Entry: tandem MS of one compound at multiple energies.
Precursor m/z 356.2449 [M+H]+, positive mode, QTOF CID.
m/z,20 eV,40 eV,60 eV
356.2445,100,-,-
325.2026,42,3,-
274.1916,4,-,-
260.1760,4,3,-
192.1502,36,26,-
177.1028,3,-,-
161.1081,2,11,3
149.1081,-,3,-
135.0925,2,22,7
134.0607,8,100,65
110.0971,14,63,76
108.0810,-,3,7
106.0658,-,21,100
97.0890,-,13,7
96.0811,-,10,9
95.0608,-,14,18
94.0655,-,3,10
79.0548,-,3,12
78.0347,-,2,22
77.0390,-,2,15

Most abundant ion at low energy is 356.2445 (C20H30N5O+); at high energy it is 106.0658 (C7H8N+).
Fragments	325.2026 C19H25N4O+, 192.1502 C11H18N3+, 161.1081 C10H13N2+, 135.0925 C8H11N2+, 134.0607 C8H8NO+, 110.0971 C7H12N+, 106.0658 C7H8N+, 97.0890 C6H11N+
Formula	C20H29N5O
Smiles	n1ccc(C2C(CN(C)C(=O)c3ccncc3CC)CCCN2C)n1C
